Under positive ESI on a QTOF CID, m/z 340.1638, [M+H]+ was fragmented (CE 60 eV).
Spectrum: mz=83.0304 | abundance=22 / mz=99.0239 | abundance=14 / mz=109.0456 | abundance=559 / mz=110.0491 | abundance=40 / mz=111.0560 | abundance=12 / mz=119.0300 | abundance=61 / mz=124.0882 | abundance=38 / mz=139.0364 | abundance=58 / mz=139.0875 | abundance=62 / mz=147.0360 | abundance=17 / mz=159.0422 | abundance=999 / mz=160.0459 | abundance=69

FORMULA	C17H20F3N3O
SMILES	n1nc(C2CCCN(Cc3ccccc3C(F)(F)F)C2C)oc1C
NAME	(2S,3S)-2-methyl-3-(5-methyl-1,3,4-oxadiazol-2-yl)-1-{[2-(trifluoromethyl)phenyl]methyl}piperidine
